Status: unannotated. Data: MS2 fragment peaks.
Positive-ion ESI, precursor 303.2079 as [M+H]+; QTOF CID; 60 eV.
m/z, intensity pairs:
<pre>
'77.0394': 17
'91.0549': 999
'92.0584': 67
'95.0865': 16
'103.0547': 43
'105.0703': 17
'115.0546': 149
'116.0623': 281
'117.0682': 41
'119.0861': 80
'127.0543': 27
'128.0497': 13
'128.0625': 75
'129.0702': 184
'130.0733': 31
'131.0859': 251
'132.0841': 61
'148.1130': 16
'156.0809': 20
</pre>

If [M+H]+ is correct, the neutral compound is 303.2079 - 1.0073 = 302.2006 Da.
13 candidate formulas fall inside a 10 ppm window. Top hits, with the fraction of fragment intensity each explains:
C18H26N2O2 +4.0 ppm, 93%
C13H24F2N6 -8.0 ppm, 63%
C23H26 -9.4 ppm, 88%
m/z 156.0809 fits C11H10N+ from C18H26N2O2 but has no sub-formula in C23H26.
Highest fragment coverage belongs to C18H26N2O2, which deviates by +4.0 ppm and has RDBE 7.
Fragment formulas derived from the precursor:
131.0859 C10H11+, loss of C8H16N2O2
129.0702 C10H9+, loss of C8H18N2O2
128.0625 C10H8+, loss of C8H19N2O2
119.0861 C9H11+, loss of C9H16N2O2
116.0623 C9H8+, loss of C9H19N2O2
115.0546 C9H7+, loss of C9H20N2O2
91.0549 C7H7+, loss of C11H20N2O2; benzyl/tropylium
Fragments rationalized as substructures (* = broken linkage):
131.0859 *CCc1ccccc1CC*
129.0702 *CCc1ccccc1CC*
Confirmed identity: N-[2-(2-hydroxyethyl)cyclopentyl]-2,3,4,5-tetrahydro-1H-3-benzazepine-3-carboxamide, C18H26N2O2, O=C(NC1CCCC1CCO)N1CCc2ccccc2CC1
